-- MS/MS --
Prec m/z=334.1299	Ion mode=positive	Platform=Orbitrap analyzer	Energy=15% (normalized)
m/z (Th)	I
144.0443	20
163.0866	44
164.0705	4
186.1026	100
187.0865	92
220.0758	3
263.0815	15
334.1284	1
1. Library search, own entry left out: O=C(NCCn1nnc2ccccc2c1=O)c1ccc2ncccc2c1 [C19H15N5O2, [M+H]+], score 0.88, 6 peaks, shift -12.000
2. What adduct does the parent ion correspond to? [M+H]+
3. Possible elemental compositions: C18H15N5O2 (+0.1 ppm), C15H19ClF3N3 (+2.0 ppm), C11H21F2NO8 (-2.7 ppm); 28 CHNOPSFCl formulas within 5 ppm
4. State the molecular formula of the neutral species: C18H15N5O2
5. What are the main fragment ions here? 187.0865 C11H11N2O+, 144.0443 C9H6NO+
6. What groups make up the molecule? amide, benzene ring, indole
7. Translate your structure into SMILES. c1cccc2c(=O)n(CCNC(=O)c3c[nH]c4ccccc34)nnc12
